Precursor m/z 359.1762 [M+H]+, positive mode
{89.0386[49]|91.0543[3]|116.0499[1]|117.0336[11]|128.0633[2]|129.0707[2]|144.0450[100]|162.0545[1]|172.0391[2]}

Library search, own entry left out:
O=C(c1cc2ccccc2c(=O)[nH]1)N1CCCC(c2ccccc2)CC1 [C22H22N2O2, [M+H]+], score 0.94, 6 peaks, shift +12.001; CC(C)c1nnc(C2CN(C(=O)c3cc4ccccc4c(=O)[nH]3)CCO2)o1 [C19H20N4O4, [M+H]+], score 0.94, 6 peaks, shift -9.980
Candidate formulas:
C18H25F3N2S (-0.4 ppm), C23H22N2O2 (+2.2 ppm), C13H23FN8OS (-2.9 ppm), C14H32Cl2N4S (-9.9 ppm); 66 CHNOPSFCl formulas within 10 ppm
Chemical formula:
C23H22N2O2
Report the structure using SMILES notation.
O=C(c1cc2ccccc2c(=O)[nH]1)N1CC(c2ccccc2)C2CCCC21
State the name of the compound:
3-{3-phenyl-octahydrocyclopenta[b]pyrrole-1-carbonyl}-1,2-dihydroisoquinolin-1-one
Instrument:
Bruker timsTOF Pro 2
CE:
60 eV
Collision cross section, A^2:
187.9
